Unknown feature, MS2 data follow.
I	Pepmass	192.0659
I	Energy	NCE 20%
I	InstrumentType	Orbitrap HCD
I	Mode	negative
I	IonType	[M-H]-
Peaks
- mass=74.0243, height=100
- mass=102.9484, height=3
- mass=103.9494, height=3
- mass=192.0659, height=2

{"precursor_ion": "C10H10NO3-", "formula": "C10H11NO3", "class": "Carboxylic acids and derivatives / Amino acids, peptides, and analogues", "smiles": "O=C(O)CNC(=O)Cc1ccccc1", "name": "Phenaceturic acid"}
